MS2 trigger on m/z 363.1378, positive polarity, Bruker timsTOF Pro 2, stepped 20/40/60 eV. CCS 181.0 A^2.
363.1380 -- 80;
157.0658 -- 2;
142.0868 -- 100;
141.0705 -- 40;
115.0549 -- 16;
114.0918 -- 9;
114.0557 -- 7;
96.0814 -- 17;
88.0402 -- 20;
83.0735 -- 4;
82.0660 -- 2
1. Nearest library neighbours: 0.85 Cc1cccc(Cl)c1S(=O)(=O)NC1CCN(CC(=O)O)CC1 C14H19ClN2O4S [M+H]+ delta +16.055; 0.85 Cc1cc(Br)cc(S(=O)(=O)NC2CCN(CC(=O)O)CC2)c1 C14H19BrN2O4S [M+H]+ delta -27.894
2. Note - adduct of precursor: [M+H]+
3. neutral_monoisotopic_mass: 362.1300
4. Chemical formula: C18H22N2O4S
5. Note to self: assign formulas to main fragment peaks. 142.0868 C7H12NO2+, 141.0705 C11H9+, 88.0402 C3H6NO2+
6. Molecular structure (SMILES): Cc1ccc2ccccc2c1S(=O)(=O)NC1CCN(CC(=O)O)CC1
